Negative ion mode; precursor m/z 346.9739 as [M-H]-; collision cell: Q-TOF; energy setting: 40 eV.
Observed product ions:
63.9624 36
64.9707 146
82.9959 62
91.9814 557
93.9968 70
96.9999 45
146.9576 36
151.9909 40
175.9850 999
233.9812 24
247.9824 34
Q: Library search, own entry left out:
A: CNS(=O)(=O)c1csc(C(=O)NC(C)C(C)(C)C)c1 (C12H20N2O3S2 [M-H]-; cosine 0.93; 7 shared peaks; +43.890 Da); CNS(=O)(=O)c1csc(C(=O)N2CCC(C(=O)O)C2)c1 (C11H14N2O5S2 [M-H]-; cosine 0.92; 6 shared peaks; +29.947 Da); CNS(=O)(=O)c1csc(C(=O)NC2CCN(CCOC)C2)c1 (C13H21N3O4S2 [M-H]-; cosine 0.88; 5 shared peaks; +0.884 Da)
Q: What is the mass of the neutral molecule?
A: 347.9805
Q: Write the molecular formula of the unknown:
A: C12H10ClFN2O3S2
Q: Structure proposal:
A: CNS(=O)(=O)c1csc(C(=O)Nc2ccc(Cl)cc2F)c1
